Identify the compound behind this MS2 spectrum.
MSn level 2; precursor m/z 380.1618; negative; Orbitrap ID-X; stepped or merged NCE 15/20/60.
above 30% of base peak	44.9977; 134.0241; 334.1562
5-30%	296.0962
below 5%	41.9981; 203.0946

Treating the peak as [M+HCOO]- leaves a neutral of 380.1618 - 44.9982 = 335.1636 Da.
5 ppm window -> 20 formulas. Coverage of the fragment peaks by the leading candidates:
C20H21N3O2 +0.7 ppm, 93%
C13H21N9S -1.4 ppm, 93%
C10H19F2N9O2 +1.8 ppm, 93%
C15H22ClN7 +3.2 ppm, 93%
The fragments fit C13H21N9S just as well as C20H21N3O2, but the true formula is C20H21N3O2 (+0.7 ppm, RDBE 12).
Formulas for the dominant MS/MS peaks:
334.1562 C20H20N3O2-, loss of formic acid from the adduct (CH2O2)
134.0241 C7H4NO2-, loss of C14H18N2O2
41.9981 CNO-, loss of C20H22N2O3; cyanate
Possible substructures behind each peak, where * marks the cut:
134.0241 *Oc1cccc(NC(*)=O)c1
Verdict: O=C(Nc1cccc(OCc2cn3ccccc3n2)c1)C1CCCC1 (formula C20H21N3O2).
